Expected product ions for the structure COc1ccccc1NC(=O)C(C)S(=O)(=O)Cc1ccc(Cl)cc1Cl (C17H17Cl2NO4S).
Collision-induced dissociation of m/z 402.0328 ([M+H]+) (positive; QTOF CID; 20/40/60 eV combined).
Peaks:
108.044:107[C6H6NO+] 123.068:180[C7H9NO+] 158.977:999[C7H5Cl2+] 179.095:112[C10H13NO2+] 282.044:176
